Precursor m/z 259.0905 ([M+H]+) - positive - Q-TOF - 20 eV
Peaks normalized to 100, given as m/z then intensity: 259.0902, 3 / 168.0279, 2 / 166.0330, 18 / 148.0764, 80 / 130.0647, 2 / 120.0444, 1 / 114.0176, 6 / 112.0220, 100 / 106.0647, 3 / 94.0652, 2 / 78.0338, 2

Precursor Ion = C14H15N2OS+
Formula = C14H14N2OS
Smiles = O=C(CCSc1ccccn1)Nc1ccccc1
